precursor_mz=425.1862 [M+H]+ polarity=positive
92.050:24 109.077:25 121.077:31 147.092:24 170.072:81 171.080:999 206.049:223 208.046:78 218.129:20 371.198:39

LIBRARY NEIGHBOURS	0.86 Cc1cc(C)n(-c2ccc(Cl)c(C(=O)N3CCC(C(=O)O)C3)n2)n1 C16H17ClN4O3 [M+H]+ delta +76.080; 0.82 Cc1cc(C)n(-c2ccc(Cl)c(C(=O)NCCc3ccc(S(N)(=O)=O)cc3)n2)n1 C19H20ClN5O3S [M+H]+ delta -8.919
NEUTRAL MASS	424.1778
FORMULA	C22H25ClN6O
SMILES	Cc1cccc(NCC2CCCN2C(=O)c2nc(-n3nc(C)cc3C)ccc2Cl)n1
INSTRUMENT	Bruker timsTOF Pro 2
COLLISION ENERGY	60 eV
CCS	204.9
